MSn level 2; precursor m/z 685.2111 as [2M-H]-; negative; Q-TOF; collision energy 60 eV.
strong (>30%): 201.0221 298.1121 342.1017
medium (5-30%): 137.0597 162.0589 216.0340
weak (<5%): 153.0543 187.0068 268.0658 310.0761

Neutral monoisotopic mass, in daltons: 343.1090
Molecular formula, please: C15H21NO6S
Which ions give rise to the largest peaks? 342.1017 C15H20NO6S-, 298.1121 C14H20NO4S-, 201.0221 C8H9O4S-, 162.0589 C6H12NO2S-, 137.0597 C8H9O2-
Library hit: 1-(3,5-dimethoxybenzenesulfonyl)-3-methylpiperidine-4-carboxylic acid
Proposed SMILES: COc1cc(OC)cc(S(=O)(=O)N2CCC(C(=O)O)C(C)C2)c1
